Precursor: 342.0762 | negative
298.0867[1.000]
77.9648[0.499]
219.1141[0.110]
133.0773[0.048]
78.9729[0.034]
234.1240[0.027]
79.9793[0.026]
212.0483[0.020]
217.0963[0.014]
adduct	[M-H]-
neutral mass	343.0838
formula	C13H17N3O6S
neutral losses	CO2 (carbon dioxide) to 298.0867
rdbe	7
smiles	COC(C)(C(=O)O)C(=O)Nc1ccc2c(c1)N(S(N)(=O)=O)CC2
instrument	Bruker timsTOF Pro 2
collision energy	stepped 20/40/60 eV
ccs	231.9
